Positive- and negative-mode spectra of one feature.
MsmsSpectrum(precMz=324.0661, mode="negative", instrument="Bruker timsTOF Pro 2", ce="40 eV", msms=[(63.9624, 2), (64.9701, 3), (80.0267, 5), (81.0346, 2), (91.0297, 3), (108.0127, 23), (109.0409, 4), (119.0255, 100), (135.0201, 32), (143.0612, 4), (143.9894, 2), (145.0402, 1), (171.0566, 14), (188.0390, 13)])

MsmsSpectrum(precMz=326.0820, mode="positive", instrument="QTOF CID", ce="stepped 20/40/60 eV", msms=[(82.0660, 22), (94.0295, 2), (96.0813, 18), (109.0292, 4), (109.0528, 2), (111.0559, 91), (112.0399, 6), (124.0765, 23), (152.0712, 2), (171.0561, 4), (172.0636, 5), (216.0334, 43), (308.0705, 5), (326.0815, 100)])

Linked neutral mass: 325.0734 from 324.0661 as [M-H]-; 325.0747 from 326.0820 as [M+H]+
1. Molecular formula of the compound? C13H15N3O5S
2. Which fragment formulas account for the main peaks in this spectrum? from the [M-H]- precursor, 188.0390 C7H10NO3S-; 171.0566 C10H7N2O-; 135.0201 C6H3N2O2-; 119.0255 C6H3N2O-; 108.0127 C2H6NO2S-
3. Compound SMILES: Cc1oc(S(=O)(=O)N(C)C)cc1C(=O)Nc1ccncc1O
